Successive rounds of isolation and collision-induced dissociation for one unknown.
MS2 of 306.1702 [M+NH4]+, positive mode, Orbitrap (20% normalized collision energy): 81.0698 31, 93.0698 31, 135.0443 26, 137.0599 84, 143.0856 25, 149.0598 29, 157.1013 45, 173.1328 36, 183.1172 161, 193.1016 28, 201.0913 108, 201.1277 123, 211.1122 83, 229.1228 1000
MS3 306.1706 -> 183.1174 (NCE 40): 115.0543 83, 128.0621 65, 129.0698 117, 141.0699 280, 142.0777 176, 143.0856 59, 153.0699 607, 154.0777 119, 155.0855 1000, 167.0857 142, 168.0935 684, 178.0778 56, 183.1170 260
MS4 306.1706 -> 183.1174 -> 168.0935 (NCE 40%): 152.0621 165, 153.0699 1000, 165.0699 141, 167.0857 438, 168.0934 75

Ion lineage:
C17H24NO4+ -(C3H9NO4)-> C14H15+ -(CH3)-> C13H12+
From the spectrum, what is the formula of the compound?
C17H20O4
Is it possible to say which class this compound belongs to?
Lipids and lipid-like molecules > Prenol lipids > Terpene lactones
NP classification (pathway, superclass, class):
Terpenoids; Sesquiterpenoids
Can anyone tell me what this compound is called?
Zaluzanin D
Connectivity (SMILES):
C=C1C(=O)OC2C1CCC(=C)C1CC(OC(C)=O)C(=C)C12
